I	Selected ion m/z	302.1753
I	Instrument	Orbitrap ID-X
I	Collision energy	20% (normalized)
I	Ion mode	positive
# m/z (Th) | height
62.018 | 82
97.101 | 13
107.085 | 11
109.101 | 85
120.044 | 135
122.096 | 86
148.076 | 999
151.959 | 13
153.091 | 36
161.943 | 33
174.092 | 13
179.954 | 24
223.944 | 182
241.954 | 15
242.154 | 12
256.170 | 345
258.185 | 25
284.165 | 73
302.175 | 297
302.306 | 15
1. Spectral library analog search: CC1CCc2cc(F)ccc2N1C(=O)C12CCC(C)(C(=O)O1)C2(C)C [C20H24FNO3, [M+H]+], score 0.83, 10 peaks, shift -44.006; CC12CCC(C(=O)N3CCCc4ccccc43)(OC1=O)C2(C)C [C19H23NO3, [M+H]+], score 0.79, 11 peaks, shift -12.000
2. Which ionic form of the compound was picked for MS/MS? [M+H]+
3. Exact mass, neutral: 301.1678
4. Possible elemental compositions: C10H25ClFN5O2 (-0.2 ppm), C18H23NO3 (+0.8 ppm), C11H23N7OS (-1.5 ppm), C15H24FNO4 (-3.0 ppm), C12H24N5O2P (+4.2 ppm); 10 CHNOPSFCl formulas within 5 ppm
5. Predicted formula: C18H23NO3
6. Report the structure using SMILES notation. CCN(C(=O)C12CCC(C)(C(=O)O1)C2(C)C)c1ccccc1
